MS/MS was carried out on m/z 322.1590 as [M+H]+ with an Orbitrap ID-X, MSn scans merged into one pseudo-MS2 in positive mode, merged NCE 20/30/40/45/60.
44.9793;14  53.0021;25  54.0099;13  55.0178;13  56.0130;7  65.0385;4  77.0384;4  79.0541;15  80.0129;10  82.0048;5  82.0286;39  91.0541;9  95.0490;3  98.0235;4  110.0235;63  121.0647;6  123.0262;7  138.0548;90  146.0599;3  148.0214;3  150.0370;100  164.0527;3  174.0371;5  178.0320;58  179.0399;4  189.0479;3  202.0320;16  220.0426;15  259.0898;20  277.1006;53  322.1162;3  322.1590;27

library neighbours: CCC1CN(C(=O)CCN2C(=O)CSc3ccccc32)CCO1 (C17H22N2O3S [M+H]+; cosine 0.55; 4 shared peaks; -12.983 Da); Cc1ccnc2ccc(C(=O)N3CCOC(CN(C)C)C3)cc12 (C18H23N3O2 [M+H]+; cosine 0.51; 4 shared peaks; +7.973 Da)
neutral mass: 321.1511
formula: C16H23N3O2S
smiles: CN(C)CCCNC(=O)CC1Sc2ccc(C)cc2NC1=O
